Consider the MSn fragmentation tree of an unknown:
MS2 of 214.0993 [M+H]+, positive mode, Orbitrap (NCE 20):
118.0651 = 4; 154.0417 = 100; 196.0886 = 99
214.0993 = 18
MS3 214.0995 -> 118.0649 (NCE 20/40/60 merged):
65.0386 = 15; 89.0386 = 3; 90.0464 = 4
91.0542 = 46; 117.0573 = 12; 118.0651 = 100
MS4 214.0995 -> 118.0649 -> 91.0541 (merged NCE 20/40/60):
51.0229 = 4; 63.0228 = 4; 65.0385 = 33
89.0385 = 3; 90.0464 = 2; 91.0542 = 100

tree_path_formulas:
C11H17ClNO+ -(C3H9ClO)-> C8H8N+ -(CHN)-> C7H7+
Formula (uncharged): C11H16ClNO. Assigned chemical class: Benzenoids > Benzene and substituted derivatives > Halobenzenes. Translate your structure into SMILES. C(NC(C)C)C(O)c1ccccc1Cl. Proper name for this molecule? Clorprenaline.
